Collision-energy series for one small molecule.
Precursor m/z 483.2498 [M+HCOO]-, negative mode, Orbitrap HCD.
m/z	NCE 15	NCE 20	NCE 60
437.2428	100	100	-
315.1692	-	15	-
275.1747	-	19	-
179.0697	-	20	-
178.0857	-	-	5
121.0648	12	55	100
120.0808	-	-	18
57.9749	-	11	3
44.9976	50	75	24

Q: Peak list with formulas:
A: 437.2428 C26H33N2O4-; 315.1692 C18H23N2O3-; 275.1747 C16H23N2O2-
Q: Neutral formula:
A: C26H34N2O4
Q: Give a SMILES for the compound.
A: Cc1ccc(C)c(OCC(=O)NC2CCCCC2NC(=O)COc2cc(C)ccc2C)c1
